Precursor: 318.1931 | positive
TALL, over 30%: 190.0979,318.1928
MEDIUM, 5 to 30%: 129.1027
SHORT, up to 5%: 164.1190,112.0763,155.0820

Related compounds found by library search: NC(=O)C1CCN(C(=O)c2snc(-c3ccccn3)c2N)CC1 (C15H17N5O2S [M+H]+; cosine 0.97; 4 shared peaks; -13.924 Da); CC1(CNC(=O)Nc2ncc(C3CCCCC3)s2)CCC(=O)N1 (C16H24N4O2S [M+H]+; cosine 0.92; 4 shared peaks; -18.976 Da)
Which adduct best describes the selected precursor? [M+H]+
Formula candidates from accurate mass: C11H26F3N5S (-0.9 ppm), C16H23N5O2 (+2.0 ppm), C15H28ClN3O2 (-3.7 ppm), C10H25F2N5O4 (-5.2 ppm); 15 CHNOPSFCl formulas within 10 ppm
So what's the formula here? C16H23N5O2
Annotated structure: n1cc(NC(=O)N2CCC(C(N)=O)CC2)ccc1N1CCCC1
Name: N1-[6-(pyrrolidin-1-yl)pyridin-3-yl]piperidine-1,4-dicarboxamide
Which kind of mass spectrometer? Bruker timsTOF Pro 2
CE: 20 eV
Collision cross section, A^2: 182.9
